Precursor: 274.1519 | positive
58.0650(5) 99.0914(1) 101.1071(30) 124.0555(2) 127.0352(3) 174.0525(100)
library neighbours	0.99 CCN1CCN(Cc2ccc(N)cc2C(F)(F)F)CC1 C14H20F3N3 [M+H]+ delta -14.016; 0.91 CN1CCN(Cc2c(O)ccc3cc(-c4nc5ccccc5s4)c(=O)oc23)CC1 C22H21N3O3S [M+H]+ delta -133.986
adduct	[M+H]+
candidate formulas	C7H20FN5O5 (-0.8 ppm), C11H15N9 (-1.5 ppm), C13H18F3N3 (-2.4 ppm), C10H19N5O4 (+3.4 ppm), C8H21F2N5OS (+4.2 ppm)
formula	C13H18F3N3
fragments	174.0525 C8H7F3N+; 101.1071 C5H13N2+; 58.0650 C3H8N+
smiles	CN1CCN(Cc2ccc(N)cc2C(F)(F)F)CC1
instrument	Orbitrap ID-X
collision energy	NCE 60%
